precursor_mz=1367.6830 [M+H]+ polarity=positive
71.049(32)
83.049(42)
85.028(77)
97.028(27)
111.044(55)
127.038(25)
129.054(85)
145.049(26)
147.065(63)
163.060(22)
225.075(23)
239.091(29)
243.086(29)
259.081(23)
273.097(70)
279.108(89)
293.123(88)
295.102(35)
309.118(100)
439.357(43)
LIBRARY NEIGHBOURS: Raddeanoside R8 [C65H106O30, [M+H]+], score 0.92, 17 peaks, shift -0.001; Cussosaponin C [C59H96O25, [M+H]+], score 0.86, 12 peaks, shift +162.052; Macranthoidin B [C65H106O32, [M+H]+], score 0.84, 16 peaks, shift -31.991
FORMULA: C65H106O30
FRAGMENTS: 309.118 C12H21O9+, 293.123 C12H21O8+, 279.108 C11H19O8+, 273.097 C12H17O7+, 147.065 C6H11O4+, 129.054 C6H9O3+, 111.044 C6H7O2+, 85.028 C4H5O2+
CLASS: Prenol lipids
NP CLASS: Terpenoids > Triterpenoids > Oleanane triterpenoids
SMILES: CC1OC(OC2C(CO)OC(OCC3OC(OC(=O)C45CCC(C)(C)CC4C4=CCC6C7(C)CCC(OC8OCC(OC9OC(CO)C(O)C(O)C9O)C(O)C8OC8OC(C)C(O)C(O)C8O)C(C)(C)C7CCC6(C)C4(C)CC5)C(O)C(O)C3O)C(O)C2O)C(O)C(O)C1O
NAME: Hederacolchiside E
INSTRUMENT: Orbitrap ID-X, MSn scans merged into one pseudo-MS2
COLLISION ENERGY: NCE 15/20/40/60 merged
